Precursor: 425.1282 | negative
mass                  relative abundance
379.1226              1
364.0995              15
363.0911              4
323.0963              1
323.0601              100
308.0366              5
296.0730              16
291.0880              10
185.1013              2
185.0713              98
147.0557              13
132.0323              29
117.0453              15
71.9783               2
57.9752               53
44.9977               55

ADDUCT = [M+HCOO]-
NEUTRAL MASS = 380.1307
FORMULA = C20H20N4O2S
FRAGMENTS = 363.0911 C19H15N4O2S-, 323.0601 C16H11N4O2S-
SMILES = COc1ccc(N(C)c2nnc(-c3ccc(NC(=O)C4CC4)cc3)s2)cc1
INSTRUMENT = Orbitrap ID-X
COLLISION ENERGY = NCE 60
